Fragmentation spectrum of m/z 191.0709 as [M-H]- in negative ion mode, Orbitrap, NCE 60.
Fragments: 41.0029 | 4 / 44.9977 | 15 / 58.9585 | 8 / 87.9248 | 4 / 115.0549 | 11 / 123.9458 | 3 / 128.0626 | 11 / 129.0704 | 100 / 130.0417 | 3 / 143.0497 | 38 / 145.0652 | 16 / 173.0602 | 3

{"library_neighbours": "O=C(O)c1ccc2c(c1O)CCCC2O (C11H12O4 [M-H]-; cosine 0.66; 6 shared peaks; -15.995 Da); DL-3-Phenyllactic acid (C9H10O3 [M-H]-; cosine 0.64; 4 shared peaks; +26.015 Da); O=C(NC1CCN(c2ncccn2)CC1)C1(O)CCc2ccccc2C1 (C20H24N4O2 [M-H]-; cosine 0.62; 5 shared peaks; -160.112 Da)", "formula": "C11H12O3", "smiles": "O=C(O)C1(O)CCc2ccccc2C1", "name": "2-hydroxy-1,2,3,4-tetrahydronaphthalene-2-carboxylic acid"}
